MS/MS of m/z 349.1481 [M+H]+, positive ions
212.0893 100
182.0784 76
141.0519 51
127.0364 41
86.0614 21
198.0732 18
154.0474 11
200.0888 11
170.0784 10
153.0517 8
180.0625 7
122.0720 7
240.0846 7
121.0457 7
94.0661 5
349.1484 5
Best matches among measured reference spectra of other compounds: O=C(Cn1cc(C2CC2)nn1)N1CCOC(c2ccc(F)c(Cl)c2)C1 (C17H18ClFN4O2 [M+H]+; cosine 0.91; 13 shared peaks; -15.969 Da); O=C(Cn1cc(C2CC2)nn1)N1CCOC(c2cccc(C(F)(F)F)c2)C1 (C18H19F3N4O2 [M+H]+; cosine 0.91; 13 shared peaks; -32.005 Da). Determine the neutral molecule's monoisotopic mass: 348.1398. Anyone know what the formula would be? C17H18F2N4O2. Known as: 2-(4-cyclopropyl-1H-1,2,3-triazol-1-yl)-1-[2-(2,4-difluorophenyl)morpholin-4-yl]ethan-1-one. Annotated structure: O=C(Cn1cc(C2CC2)nn1)N1CCOC(c2ccc(F)cc2F)C1. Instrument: Bruker timsTOF Pro 2. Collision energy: 40 eV. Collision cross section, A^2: 187.7.
